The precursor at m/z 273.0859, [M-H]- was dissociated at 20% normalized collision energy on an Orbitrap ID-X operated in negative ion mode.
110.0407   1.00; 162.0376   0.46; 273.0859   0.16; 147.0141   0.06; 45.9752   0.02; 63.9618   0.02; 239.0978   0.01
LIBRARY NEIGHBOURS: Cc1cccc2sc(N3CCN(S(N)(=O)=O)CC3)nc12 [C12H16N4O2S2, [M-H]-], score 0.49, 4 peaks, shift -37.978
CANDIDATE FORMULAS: C8H19ClN2O6 (0.0 ppm), C15H15FN2S (-3.0 ppm), C9H14F4N2O3 (-3.2 ppm); 14 CHNOPSFCl formulas within 5 ppm
FORMULA: C15H15FN2S
FRAGMENTS: 162.0376 C9H8NS-; 147.0141 C8H5NS-; 110.0407 C6H5FN-
SMILES: CC(NC(=S)Nc1ccc(F)cc1)c1ccccc1
